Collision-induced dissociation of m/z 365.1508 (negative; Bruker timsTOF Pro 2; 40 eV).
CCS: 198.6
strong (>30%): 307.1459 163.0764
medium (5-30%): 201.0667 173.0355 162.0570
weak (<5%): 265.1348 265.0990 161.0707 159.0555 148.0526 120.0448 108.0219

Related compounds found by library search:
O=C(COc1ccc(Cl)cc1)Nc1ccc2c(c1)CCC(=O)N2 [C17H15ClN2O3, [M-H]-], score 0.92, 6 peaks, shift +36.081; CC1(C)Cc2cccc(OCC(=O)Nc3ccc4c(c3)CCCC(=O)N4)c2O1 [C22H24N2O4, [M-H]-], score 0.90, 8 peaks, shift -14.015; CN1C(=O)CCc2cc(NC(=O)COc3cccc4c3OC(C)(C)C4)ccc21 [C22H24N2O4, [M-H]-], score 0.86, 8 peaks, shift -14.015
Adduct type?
[M-H]-
Possible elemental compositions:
C21H22N2O4 (+0.3 ppm), C9H22F4N8OS (+2.0 ppm), C17H28ClFO5 (-7.8 ppm), C18H32Cl2OS (+8.2 ppm); 78 CHNOPSFCl formulas within 10 ppm
Give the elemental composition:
C21H22N2O4
What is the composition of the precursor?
C21H21N2O4-
Which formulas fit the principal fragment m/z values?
307.1459 C19H19N2O2-, 265.1348 C17H17N2O-, 201.0667 C11H9N2O2-, 173.0355 C9H5N2O2-, 163.0764 C10H11O2-, 162.0570 C9H8NO2-, 159.0555 C9H7N2O-
Proposed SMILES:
CC1(C)Cc2cccc(OCC(=O)Nc3ccc4c(c3)NC(=O)CC4)c2O1
